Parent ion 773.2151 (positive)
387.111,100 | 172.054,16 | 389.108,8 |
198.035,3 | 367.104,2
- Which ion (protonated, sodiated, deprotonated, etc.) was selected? [2M+H]+
- Formula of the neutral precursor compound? C16H17F3N4O2S
- Can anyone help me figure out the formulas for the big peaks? 172.054 C6H10N3OS+
- Proposed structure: O=C(NCCc1ccc(C(F)(F)F)cc1)Nc1nnc(C2CCCO2)s1
- Which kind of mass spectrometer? Bruker timsTOF Pro 2
- Which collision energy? 40 eV
- Collision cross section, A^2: 260.9
